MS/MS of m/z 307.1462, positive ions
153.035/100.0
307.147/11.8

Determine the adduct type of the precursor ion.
[M+H]+
Formulas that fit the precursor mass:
C11H23ClN6S (-1.4 ppm), C17H23O3P (+1.4 ppm), C16H19FN2O3 (+3.1 ppm), C10H21F3N2O5 (-4.4 ppm), C11H17F3N6O (-8.7 ppm); 34 CHNOPSFCl formulas within 10 ppm
From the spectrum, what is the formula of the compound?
C16H19FN2O3
Ion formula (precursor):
C16H20FN2O3+
Proposed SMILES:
C(=O)(c1c(F)cccc1OC)N1CCCC2C(=O)N(C)CC21
Instrument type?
Bruker timsTOF Pro 2
CE:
20 eV
Collision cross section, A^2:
166.4
